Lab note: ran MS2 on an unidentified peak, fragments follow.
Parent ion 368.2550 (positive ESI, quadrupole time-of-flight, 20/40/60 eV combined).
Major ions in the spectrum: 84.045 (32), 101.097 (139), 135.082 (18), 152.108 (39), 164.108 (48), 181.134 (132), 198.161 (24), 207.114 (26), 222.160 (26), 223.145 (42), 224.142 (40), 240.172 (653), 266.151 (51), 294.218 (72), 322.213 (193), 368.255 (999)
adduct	[M+H]+
neutral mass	367.2471
precursor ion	C19H34N3O4+
fragments	322.213 C17H28N3O3+, 294.218 C16H28N3O2+, 240.172 C12H22N3O2+, 181.134 C10H17N2O+, 101.097 C6H13O+
neutral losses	C2H6O (ethanol) to 322.213; C3H6O2 (C3H6O2 (methyl acetate or propionic acid)) to 294.218
formula	C19H33N3O4
rdbe	5
groups	amide, lactam, piperidine
smiles	N1(C(=O)C(CCC)OCC)CCC(C2NC(=O)CCC2NC(C)=O)CC1
